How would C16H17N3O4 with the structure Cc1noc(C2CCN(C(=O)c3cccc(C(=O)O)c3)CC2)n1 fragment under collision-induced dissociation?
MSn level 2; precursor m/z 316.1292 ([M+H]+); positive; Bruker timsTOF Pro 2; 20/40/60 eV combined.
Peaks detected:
93.0340 3
121.0292 27
149.0240 100
298.1196 17
316.1298 32
Collision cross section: 178.2
